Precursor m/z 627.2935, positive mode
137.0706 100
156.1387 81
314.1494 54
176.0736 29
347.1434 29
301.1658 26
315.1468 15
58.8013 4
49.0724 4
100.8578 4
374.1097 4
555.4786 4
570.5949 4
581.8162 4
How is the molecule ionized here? [2M+H]+. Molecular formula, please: C17H19N3O3. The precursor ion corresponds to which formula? C34H39N6O6+. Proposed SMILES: Cc1nn(C)c(C)c1C(=O)N1Cc2ccccc2CC1C(=O)O. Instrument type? Bruker timsTOF Pro 2. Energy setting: 60 eV. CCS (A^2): 240.2.
